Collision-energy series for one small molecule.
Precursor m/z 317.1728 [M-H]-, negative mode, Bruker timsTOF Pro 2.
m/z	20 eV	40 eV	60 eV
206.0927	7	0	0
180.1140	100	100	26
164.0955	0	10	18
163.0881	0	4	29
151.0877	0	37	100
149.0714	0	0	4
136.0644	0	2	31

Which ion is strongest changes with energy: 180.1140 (C9H14N3O-) at the low end, 151.0877 (C8H11N2O-) at the high end.
Question: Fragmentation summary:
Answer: 180.1140 C9H14N3O-, 163.0881 C9H11N2O-, 151.0877 C8H11N2O-
Question: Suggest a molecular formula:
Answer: C15H22N6O2
Question: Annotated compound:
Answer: 1-[(5,6-diethyl-3-oxo-2,3-dihydropyridazin-4-yl)methyl]-3-[(1-methyl-1H-pyrazol-5-yl)methyl]urea
Question: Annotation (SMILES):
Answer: CCc1n[nH]c(=O)c(CNC(=O)NCc2ccnn2C)c1CC
